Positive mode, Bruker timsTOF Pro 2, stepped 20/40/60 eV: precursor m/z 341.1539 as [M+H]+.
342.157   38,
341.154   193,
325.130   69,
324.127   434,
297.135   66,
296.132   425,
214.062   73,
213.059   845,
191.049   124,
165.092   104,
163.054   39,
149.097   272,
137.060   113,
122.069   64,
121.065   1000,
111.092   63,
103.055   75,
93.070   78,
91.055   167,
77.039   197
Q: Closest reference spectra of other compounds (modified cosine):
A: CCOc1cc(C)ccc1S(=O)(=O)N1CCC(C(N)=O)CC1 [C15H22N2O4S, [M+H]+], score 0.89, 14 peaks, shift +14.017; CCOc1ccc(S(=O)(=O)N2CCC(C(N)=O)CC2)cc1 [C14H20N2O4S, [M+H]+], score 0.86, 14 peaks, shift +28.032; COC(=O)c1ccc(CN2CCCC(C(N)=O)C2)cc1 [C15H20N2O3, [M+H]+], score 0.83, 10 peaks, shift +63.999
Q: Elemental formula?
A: C16H24N2O4S
Q: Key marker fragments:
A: 77.039 = phenyl
Q: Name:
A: 1-(4-ethoxy-2,5-dimethylbenzenesulfonyl)piperidine-4-carboxamide
Q: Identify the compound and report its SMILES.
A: c1(S(=O)(=O)N2CCC(C(N)=O)CC2)cc(C)c(OCC)cc1C
